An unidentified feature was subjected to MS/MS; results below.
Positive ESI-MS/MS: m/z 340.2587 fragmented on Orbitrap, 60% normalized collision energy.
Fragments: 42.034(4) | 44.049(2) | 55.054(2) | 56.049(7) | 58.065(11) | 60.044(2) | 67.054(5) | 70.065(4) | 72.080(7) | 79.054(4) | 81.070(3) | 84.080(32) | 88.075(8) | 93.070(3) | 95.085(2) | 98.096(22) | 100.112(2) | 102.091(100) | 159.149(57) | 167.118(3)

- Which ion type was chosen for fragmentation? [M+H]+
- Calculated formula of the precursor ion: C18H34N3O3+
- Fragment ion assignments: 159.149 C8H19N2O+, 102.091 C5H12NO+, 98.096 C6H12N+, 84.080 C5H10N+, 58.065 C3H8N+
- What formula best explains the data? C18H33N3O3
- RDBE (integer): 4
- Give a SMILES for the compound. CC1CN(C(=O)NCC2CCOC3(CCC3)C2)CC(C)N1CCO
